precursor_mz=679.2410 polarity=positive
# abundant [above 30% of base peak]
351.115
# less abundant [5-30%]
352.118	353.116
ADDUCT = [2M+Na]+
NEUTRAL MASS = 328.1257
FORMULA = C15H21FN2O3S
PRECURSOR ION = C30H42F2N4NaO6S2+
FRAGMENTS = 351.115 C15H21FN2NaO3S+
RDBE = 6
INSTRUMENT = Bruker timsTOF Pro 2
COLLISION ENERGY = 40 eV
CCS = 262.7
